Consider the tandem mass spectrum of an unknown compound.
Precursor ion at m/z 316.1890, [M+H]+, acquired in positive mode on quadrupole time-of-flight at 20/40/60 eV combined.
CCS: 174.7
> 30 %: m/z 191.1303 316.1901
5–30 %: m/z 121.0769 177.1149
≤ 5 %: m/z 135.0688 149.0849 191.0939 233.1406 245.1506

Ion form [M+H]+; neutral M computed as 316.1890 - 1.0073 = 315.1817.
My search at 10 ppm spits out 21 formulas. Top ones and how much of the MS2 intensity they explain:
C12H22FN7O2 -0.6 ppm, 96%
C13H26N5O2P -2.2 ppm, 100%
C14H26ClN5O -2.7 ppm, 100%
C15H21N7O +3.1 ppm, 100%
Tie-break: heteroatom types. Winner C15H21N7O (+3.1 ppm, RDBE 9); runner-up C13H26N5O2P needs more element kinds.
Consistent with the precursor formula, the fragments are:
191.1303 C10H15N4+, loss of C5H7N3O
191.0939 C9H11N4O+, loss of C6H11N3
177.1149 C9H13N4+, loss of C6H9N3O
The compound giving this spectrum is 2-(3-methyl-1H-1,2,4-triazol-5-yl)-4-[6-(pyrrolidin-1-yl)pyrimidin-4-yl]morpholine, C15H21N7O, SMILES Cc1n[nH]c(C2CN(c3cc(N4CCCC4)ncn3)CCO2)n1.
